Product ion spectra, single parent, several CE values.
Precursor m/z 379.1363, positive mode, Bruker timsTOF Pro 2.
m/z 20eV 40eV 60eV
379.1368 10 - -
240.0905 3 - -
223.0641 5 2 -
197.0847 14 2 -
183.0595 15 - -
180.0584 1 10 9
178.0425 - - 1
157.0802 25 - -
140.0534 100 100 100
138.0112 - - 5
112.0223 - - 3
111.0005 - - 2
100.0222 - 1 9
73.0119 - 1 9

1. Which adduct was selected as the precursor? [M+H]+
2. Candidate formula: C18H23ClN4OS
3. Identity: 1-[1-(3-chlorophenyl)pyrrolidin-3-yl]-3-[2-(5-methyl-1,3-thiazol-2-yl)propan-2-yl]urea
4. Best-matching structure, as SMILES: C1C(NC(=O)NC(C)(C)c2ncc(C)s2)CCN1c1cccc(Cl)c1
